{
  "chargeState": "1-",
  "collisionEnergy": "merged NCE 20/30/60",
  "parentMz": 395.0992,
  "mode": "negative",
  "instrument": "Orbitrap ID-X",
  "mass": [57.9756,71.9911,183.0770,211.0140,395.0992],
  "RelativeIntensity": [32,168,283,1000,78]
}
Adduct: [M-H]-
Formula: C17H18F2N4O3S
Smiles: N(C(=O)CN1CC(OC)CC1C(N)=O)c1nc(-c2ccc(F)c(F)c2)cs1
